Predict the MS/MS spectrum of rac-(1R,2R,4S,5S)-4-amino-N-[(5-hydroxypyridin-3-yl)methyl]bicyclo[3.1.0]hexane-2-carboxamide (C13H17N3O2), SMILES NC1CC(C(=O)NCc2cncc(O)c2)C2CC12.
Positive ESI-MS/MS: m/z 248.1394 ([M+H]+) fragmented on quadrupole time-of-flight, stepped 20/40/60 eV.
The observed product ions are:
80.0503|73 (C5H6N+)
81.0704|88 (C6H9+)
108.0451|1000 (C6H6NO+)
125.0718|29 (C6H9N2O+)
151.0511|179 (C7H7N2O2+)
188.1076|53
231.1133|526 (C13H15N2O2+)
248.1399|174 (C13H18N3O2+)
